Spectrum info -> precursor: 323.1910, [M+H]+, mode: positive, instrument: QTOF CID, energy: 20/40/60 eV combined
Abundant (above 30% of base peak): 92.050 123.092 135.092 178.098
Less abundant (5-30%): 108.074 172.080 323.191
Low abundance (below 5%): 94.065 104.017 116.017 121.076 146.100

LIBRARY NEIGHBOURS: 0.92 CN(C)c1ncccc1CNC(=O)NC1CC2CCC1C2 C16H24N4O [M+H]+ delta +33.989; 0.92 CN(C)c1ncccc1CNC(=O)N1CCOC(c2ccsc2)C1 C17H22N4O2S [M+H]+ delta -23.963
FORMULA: C16H26N4OS
PRECURSOR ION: C16H27N4OS+
FRAGMENTS: 178.098 C9H12N3O+, 135.092 C8H11N2+, 123.092 C7H11N2+
GROUPS: urea, thioether, pyridine
SMILES: CC(C)C1CN(C(=O)NCc2cccnc2N(C)C)CCS1
NAME: N-{[2-(dimethylamino)pyridin-3-yl]methyl}-2-(propan-2-yl)thiomorpholine-4-carboxamide
